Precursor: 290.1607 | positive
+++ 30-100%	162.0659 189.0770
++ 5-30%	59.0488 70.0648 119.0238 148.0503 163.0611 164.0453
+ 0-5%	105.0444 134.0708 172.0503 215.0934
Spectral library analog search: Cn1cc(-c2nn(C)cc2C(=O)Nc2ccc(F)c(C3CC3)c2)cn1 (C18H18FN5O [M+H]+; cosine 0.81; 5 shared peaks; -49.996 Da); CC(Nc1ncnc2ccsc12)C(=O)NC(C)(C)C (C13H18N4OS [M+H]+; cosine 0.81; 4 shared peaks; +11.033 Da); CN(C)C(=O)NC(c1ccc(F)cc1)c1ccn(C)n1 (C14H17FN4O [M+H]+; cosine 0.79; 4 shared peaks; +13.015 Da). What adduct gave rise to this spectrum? [M+H]+. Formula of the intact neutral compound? C14H19N5O2. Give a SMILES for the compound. c1nc2c(N3CCN(CCOC)CC3)nccc2c(=O)[nH]1. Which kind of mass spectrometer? Orbitrap ID-X. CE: 60% (normalized).
